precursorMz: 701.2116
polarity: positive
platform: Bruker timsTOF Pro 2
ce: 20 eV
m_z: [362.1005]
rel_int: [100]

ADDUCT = [2M+Na]+
FORMULA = C19H17NO5
FRAGMENTS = 362.1005 C19H17NNaO5+
RDBE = 12
